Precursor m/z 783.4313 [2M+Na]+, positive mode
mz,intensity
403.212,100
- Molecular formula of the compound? C22H28N4O2
- Parent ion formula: C44H56N8NaO4+
- Instrument: Bruker timsTOF Pro 2
- Collision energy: 60 eV
- CCS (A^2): 278.5
